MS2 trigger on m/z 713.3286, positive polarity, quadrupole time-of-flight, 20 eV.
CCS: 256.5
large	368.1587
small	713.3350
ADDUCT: [2M+Na]+
NEUTRAL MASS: 345.1689
FORMULA: C18H23N3O4
